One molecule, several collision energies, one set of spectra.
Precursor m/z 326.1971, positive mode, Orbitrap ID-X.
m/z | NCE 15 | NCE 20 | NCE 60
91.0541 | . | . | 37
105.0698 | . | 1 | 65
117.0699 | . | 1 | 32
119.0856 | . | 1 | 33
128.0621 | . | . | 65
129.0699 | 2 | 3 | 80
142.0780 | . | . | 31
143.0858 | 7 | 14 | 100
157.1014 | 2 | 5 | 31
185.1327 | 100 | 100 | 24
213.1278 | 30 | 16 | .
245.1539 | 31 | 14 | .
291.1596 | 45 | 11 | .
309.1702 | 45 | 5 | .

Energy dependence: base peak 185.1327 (C14H17+) at low CE -> 143.0858 (C11H11+) at high CE.
{"adduct": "[M+NH4]+", "fragments": "309.1702 C17H25O5+, 291.1596 C17H23O4+, 245.1539 C16H21O2+, 213.1278 C15H17O+, 185.1327 C14H17+, 157.1014 C12H13+, 143.0858 C11H11+, 142.0780 C11H10+", "formula": "C17H24O5", "np_class": "Terpenoids / Sesquiterpenoids", "name": "Inulicin", "smiles": "C=C1C(=O)OC2CC(C)=C(C(C)CCCOC(C)=O)C(O)C12", "main_genus": "Pentanema"}
